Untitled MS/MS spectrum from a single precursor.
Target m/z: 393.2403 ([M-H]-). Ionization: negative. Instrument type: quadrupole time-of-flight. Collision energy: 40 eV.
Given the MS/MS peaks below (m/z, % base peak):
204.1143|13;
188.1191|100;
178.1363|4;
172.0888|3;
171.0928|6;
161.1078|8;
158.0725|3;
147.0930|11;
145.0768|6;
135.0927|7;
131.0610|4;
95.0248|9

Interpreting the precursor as [M-H]- gives M = 393.2403 + 1.0073, i.e. 394.2476 Da.
41 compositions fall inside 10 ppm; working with C22H30N6O (-1.4 ppm; RDBE 11).
Fragment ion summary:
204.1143 C11H14N3O-, loss of C11H15N3
188.1191 C11H14N3-, loss of C11H15N3O
171.0928 C11H11N2-, loss of C11H18N4O
161.1078 C10H13N2-, loss of C12H16N4O
147.0930 C9H11N2-, loss of C13H18N4O
145.0768 C9H9N2-, loss of C13H20N4O
135.0927 C8H11N2-, loss of C14H18N4O
Bond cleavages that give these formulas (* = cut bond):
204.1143 *C(=O)Nc1cn(C)nc1C1CCCCC1
188.1191 *N1C2C=C(c3ccnn3C)CC1CC2
171.0928 *C1C=C(c2ccnn2C)CC(*)CC1
161.1078 *c1cn(C)nc1C1CCCCC1
Spectrum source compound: Cn1cc(NC(=O)N2C3C=C(c4ccnn4C)CC2CC3)c(C2CCCCC2)n1, C22H30N6O.
